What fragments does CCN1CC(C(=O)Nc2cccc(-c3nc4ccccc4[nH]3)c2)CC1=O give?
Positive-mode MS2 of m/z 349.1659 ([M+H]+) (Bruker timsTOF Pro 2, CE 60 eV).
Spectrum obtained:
peak_list = [(182.0846, 0.37), (193.0765, 0.43), (209.0956, 0.44), (210.1034, 0.72), (236.0825, 0.25), (264.1140, 1.00), (292.1090, 0.12)]
CCS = 181.3
